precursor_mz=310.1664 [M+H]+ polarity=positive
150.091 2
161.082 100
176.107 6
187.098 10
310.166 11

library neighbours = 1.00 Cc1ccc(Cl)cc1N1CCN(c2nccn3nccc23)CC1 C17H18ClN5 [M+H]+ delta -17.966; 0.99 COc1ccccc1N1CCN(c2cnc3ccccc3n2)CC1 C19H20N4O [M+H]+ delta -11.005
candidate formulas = C17H19N5O (+0.5 ppm), C14H28FNOS2 (-1.7 ppm), C9H23N7O3S (+2.6 ppm), C12H19F4N5 (+4.7 ppm), C16H23NO5 (+4.9 ppm); 11 CHNOPSFCl formulas within 5 ppm
formula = C17H19N5O
rdbe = 11
smiles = c1cc2c(N3CCN(c4cccc(OC)c4)CC3)nccn2n1
instrument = Orbitrap ID-X
collision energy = NCE 30%
